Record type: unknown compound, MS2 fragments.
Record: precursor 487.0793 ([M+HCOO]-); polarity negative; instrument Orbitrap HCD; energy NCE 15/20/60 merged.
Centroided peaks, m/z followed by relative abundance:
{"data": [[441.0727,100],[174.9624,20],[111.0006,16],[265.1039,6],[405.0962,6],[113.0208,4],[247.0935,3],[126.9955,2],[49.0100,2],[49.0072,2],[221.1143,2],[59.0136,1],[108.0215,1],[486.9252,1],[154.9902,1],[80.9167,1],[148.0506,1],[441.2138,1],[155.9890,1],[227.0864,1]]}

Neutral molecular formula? C21H21ClF2O4S. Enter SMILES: O=C(O)CCC1CCC(c2cc(F)ccc2F)(S(=O)(=O)c2ccc(Cl)cc2)CC1.
